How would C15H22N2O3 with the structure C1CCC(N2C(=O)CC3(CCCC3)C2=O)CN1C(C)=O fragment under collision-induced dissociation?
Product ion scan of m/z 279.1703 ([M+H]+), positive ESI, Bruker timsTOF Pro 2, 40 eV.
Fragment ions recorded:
84.0809   100; 126.0919   5; 237.1603   62.
Collision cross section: 163.2
